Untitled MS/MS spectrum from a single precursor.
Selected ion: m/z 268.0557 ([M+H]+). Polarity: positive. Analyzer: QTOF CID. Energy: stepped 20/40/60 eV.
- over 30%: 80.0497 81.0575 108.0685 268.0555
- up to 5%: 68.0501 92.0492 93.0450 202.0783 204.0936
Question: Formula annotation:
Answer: C11H10FN3O2S
Question: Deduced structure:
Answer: Cc1ccnc(NS(=O)(=O)c2cncc(F)c2)c1
